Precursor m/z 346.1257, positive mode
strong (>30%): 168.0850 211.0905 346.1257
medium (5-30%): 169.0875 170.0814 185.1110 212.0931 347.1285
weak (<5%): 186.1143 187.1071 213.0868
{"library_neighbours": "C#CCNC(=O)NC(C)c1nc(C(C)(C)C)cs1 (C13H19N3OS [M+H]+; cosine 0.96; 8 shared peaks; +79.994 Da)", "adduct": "[M+H]+", "formula": "C14H23N3O3S2", "precursor_ion": "C14H24N3O3S2+", "fragments": "211.0905 C10H15N2OS+, 185.1110 C9H17N2S+, 168.0850 C9H14NS+", "groups": "sulfone; urea; thiazole", "smiles": "CC(NC(=O)NC1CCS(=O)(=O)C1)c1nc(C(C)(C)C)cs1", "instrument": "Bruker timsTOF Pro 2", "collision_energy": "20 eV", "ccs": "183.7"}
